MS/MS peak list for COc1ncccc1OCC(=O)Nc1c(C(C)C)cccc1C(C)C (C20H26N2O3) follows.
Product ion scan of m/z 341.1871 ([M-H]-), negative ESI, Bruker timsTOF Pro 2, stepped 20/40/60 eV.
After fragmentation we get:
strong (>30%): 109.017 124.041 281.165
medium (5-30%): 283.181 341.187
weak (<5%): 253.172
CCS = 185.7
